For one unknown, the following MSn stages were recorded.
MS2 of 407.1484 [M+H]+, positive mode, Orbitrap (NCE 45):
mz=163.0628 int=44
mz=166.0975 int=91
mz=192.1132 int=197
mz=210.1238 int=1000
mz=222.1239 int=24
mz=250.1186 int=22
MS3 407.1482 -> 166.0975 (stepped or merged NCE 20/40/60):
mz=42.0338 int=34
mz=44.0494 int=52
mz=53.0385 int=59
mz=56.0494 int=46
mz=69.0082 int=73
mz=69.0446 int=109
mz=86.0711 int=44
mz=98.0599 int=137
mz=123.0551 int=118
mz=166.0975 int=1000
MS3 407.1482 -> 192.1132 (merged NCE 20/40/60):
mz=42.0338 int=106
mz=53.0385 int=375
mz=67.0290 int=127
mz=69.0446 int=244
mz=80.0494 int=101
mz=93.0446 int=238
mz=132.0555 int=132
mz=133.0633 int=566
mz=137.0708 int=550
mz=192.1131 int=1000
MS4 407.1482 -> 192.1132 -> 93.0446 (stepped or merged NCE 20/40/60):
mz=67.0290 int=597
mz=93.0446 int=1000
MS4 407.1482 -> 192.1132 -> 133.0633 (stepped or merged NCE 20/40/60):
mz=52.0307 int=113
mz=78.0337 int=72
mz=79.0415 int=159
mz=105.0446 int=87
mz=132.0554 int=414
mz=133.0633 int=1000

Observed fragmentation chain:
C19H24ClN4O4+ -(C11H12ClNO3)-> C8H12N3O+
C19H24ClN4O4+ -(C9H10ClNO3)-> C10H14N3O+ -(C5H9NO)-> C5H5N2+
C19H24ClN4O4+ -(C9H10ClNO3)-> C10H14N3O+ -(C3H7O)-> C7H7N3+
formula: C19H23ClN4O4
name: N-(3-CHLORO-4-METHOXYPHENYL)-2-[4-ETHYL-2-(MORPHOLIN-4-YL)-6-OXO-1,6-DIHYDROPYRIMIDIN-1-YL]ACETAMIDE
smiles: O=C(Cn1c(N2CCOCC2)nc(CC)cc1=O)Nc1ccc(OC)c(Cl)c1
